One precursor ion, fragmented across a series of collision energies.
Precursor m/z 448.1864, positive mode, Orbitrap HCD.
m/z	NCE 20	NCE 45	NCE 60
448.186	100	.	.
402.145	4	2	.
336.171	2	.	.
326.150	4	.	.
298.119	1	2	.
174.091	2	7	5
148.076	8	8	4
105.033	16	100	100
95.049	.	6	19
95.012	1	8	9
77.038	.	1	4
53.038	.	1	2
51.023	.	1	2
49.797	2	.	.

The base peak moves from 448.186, C25H26N3O5+, at the lowest energy to 105.033, C7H5O+, at the highest.
adduct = [M+H]+
fragments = 105.033 C7H5O+
formula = C25H25N3O5
smiles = CCOC(=O)c1ccc(N2CCN(C(=O)c3ccccc3)CC2)c(NC(=O)c2ccco2)c1
